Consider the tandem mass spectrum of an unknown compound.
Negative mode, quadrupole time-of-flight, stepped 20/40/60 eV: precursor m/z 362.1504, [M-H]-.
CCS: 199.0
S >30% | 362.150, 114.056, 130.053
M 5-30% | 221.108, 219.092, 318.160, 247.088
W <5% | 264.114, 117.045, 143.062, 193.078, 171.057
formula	C21H21N3O3
smiles	O=C(O)C1CCN(C(=O)CCc2nc3ccccc3n2-c2ccccc2)C1
